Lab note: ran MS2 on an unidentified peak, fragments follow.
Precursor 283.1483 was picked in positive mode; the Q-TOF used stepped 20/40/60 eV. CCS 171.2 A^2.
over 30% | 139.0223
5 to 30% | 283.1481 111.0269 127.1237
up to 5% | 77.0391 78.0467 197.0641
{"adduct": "[M+H]+", "formula": "C14H22N2O2S", "smiles": "Cc1cc(C(=O)N2CCN(CC(C)O)CC2)c(C)s1", "name": "1-[4-(2,5-dimethylthiophene-3-carbonyl)piperazin-1-yl]propan-2-ol"}
